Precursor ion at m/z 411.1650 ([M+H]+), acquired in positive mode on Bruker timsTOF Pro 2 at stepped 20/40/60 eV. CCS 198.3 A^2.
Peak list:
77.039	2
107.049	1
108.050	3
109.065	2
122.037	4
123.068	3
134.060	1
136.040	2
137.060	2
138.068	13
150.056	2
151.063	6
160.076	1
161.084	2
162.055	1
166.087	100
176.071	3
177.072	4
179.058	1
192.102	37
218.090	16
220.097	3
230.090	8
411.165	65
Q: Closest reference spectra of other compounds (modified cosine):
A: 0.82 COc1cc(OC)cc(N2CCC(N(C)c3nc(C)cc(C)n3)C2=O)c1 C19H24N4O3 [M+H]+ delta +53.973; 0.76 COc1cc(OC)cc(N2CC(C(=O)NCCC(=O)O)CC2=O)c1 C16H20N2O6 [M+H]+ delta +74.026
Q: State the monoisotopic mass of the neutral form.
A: 410.1566
Q: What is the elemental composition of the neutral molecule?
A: C19H21F3N4O3
Q: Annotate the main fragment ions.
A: 230.090 C10H11F3N3+, 220.097 C12H14NO3+, 218.090 C9H11F3N3+, 192.102 C11H14NO2+
Q: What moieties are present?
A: lactam, methoxy, benzene ring, pyrimidine, trifluoromethyl
Q: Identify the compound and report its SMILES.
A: c1(C)cc(C(F)(F)F)nc(N(C)C2CCN(c3cc(OC)cc(OC)c3)C2=O)n1
Q: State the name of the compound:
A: 1-(3,5-dimethoxyphenyl)-3-{methyl[4-methyl-6-(trifluoromethyl)pyrimidin-2-yl]amino}pyrrolidin-2-one
